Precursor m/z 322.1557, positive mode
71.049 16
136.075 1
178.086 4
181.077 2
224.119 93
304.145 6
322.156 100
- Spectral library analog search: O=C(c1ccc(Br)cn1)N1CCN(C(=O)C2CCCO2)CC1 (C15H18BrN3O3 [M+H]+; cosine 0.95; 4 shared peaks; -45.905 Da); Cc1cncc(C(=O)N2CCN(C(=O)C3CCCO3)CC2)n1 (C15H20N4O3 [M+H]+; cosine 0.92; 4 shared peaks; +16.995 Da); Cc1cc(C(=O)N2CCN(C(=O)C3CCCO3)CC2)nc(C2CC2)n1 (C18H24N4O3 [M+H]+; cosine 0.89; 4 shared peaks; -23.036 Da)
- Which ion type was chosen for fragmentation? [M+H]+
- What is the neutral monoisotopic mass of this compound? 321.1489
- Candidate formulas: C13H24ClF4NO (+0.5 ppm), C12H24F4NO2P (+1.1 ppm), C16H20FN3O3 (-1.4 ppm); 20 CHNOPSFCl formulas within 5 ppm
- Write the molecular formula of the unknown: C16H20FN3O3
- Proposed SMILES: O1CCCC1C(=O)N1CCN(C(=O)c2ncc(C)cc2F)CC1
- Which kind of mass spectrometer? Orbitrap ID-X
- CE: NCE 20%
